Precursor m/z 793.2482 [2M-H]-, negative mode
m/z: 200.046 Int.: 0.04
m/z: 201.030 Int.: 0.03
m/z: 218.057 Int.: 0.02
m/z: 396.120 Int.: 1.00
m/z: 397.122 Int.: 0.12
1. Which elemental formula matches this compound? C20H19N3O6
2. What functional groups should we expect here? carboxylic acid; amide; methoxy; benzene ring; pyrimidine
3. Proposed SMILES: COc1ccc(C(CC(=O)O)NC(=O)Cn2c(=O)[nH]c3ccccc3c2=O)cc1
4. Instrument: Bruker timsTOF Pro 2
5. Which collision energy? 40 eV
6. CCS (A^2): 264.0
